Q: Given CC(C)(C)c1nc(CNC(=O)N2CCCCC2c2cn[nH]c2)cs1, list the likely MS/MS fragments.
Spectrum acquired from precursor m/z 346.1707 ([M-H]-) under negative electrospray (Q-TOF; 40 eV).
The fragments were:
169.0796|1.00
176.0820|0.37
150.1033|0.22
67.0304|0.13
115.0588|0.08
106.0540|0.05
150.1068|0.04
107.0614|0.03
CCS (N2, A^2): 192.6
